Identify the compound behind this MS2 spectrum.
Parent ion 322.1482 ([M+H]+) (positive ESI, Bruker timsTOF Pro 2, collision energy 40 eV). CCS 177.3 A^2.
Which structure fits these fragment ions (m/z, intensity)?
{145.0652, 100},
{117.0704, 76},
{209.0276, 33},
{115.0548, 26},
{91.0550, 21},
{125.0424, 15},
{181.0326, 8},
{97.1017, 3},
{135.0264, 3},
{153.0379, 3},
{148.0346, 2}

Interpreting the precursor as [M+H]+ gives M = 322.1482 - 1.0073, i.e. 321.1409 Da.
Note: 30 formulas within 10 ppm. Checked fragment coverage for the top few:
C17H21ClFN3 +0.4 ppm, 89%
C15H17F2N5O +2.5 ppm, 92%
C17H23NO3S +3.3 ppm, 100%
The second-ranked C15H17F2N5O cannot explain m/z 125.0424, whereas C17H23NO3S assigns it as C7H9S+.
Preferred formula C17H23NO3S -- +3.3 ppm, RDBE 7, strongest fragment support.
So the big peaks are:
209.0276 C10H9O3S+, loss of C7H15N
181.0326 C9H9O2S+, loss of C8H15NO
145.0652 C10H9O+, loss of C7H15NO2S
125.0424 C7H9S+, loss of C10H15NO3
117.0704 C9H9+, loss of C8H15NO3S
115.0548 C9H7+, loss of C8H17NO3S
91.0550 C7H7+, loss of C10H17NO3S; benzyl/tropylium
Observed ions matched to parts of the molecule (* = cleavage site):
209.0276 *C(=O)C1Cc2cc(C)ccc2S1(=O)=O
181.0326 *C1Cc2cc(C)ccc2S1(=O)=O
91.0550 *c1ccc(C)cc1*
The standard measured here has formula C17H23NO3S and structure C1c2cc(C)ccc2S(=O)(=O)C1C(=O)NCC1(CC)CCC1.
